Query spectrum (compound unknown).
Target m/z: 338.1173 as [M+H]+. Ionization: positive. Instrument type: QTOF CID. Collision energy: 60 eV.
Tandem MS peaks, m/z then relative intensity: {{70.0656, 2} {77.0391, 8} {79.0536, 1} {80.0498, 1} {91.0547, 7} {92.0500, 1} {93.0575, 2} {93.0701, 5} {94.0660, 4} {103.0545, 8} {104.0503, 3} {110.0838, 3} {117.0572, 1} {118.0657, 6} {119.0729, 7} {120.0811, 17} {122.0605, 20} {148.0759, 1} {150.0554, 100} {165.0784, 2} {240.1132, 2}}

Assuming [M+H]+, what neutral mass results? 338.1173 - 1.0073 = 337.1100 Da.
67 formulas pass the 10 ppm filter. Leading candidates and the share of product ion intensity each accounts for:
C13H13F2N7O2 +0.4 ppm, 100%
C15H19N3O4S +1.2 ppm, 100%
C18H16ClN5 +1.8 ppm, 100%
C16H15N7S -2.8 ppm, 100%
C10H14F3N7O3 -3.0 ppm, 100%
No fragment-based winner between C15H19N3O4S and C18H16ClN5; C15H19N3O4S is assigned (+1.2 ppm, RDBE 8).
Can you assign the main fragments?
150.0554 C8H8NO2+, loss of C7H12N2O2S
122.0605 C7H8NO+, loss of C8H12N2O3S
120.0811 C8H10N+, loss of C7H10N2O4S
119.0729 C8H9N+, loss of C7H11N2O4S
103.0545 C8H7+, loss of C7H13N3O4S
91.0547 C7H7+, loss of C8H13N3O4S; benzyl/tropylium
77.0391 C6H5+, loss of C9H15N3O4S; phenyl
Bond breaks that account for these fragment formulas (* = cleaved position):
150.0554 *Cc1ccc(C(=O)O)cc1N*
120.0811 *Nc1cc(*)ccc1CC
119.0729 *Nc1cc(*)ccc1CC
103.0545 *c1ccc(CC)c(*)c1
Pretty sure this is c1cc(C(=O)O)cc(NS(=O)(=O)c2c[nH]c(C(C)C)n2)c1CC - formula checks out as C15H19N3O4S.
